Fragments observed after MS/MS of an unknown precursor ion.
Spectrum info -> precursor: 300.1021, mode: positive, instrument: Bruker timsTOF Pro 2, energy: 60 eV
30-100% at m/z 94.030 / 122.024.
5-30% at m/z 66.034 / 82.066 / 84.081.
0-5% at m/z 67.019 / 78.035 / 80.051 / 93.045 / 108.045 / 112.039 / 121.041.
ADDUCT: [M+H]+
FORMULA: C12H17N3O4S
SMILES: CS(=O)(=O)N1CCC(CNC(=O)c2cccnc2O)C1
